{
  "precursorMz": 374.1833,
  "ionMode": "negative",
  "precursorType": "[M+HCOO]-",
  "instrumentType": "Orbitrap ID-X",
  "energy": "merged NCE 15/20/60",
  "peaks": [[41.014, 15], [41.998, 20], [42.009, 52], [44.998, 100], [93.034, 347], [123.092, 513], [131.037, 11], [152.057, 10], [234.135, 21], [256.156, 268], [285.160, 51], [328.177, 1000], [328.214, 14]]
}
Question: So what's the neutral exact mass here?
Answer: 329.1852
Question: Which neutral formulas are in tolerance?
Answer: C17H23N5O2 (-0.2 ppm), C17H31NOS2 (+1.2 ppm), C12H24ClN9 (+2.4 ppm), C14H29F2NO3S (+4.5 ppm); 13 CHNOPSFCl formulas within 5 ppm
Question: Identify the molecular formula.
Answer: C17H23N5O2
Question: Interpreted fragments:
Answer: 328.177 C17H22N5O2-, 93.034 C6H5O-
Question: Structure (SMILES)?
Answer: CC(Oc1ccccc1)C(=O)NCc1nnnn1C1CCCCC1
